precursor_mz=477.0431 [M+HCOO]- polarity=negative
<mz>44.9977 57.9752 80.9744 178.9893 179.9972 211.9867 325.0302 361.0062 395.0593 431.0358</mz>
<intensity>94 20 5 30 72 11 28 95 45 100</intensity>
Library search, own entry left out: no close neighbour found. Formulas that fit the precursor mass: C14H14ClF5N4O2S (+0.7 ppm), C16H14F2N2O8S (+2.3 ppm), C11H15ClF2N6O6S (+4.3 ppm); 178 CHNOPSFCl formulas within 5 ppm. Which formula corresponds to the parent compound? C14H14ClF5N4O2S. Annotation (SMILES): COCc1nn2c(CN3CC(CC(F)(F)Cl)CC3=O)c(C(F)(F)F)nc2s1. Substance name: Padsevonil. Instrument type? Orbitrap ID-X. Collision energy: merged NCE 15/20/60.
